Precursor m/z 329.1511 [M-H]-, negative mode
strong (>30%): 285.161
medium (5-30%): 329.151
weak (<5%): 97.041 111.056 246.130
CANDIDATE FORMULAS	C18H22N2O4 (+1.3 ppm), C19H23FN2S (+5.4 ppm), C8H21ClF2N10 (-7.1 ppm), C11H27N2O7P (+8.4 ppm); 48 CHNOPSFCl formulas within 10 ppm
FORMULA	C18H22N2O4
RDBE	9
SMILES	COc1cccc(C2CCN(Cc3nc(C(=O)O)co3)C2(C)C)c1
INSTRUMENT	Bruker timsTOF Pro 2
COLLISION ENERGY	20/40/60 eV combined
CCS	193.7
